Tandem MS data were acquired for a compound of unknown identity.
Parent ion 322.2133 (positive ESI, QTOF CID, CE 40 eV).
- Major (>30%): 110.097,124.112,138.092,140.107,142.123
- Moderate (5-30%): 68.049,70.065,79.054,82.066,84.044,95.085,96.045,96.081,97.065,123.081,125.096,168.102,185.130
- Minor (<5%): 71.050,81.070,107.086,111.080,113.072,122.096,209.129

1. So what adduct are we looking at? [M+H]+
2. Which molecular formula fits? C17H27N3O3
3. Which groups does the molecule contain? lactam; urea; pyrrolidine
4. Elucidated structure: CC1CC1N1CC(NC(=O)N2CCCC2C2CCCO2)CC1=O
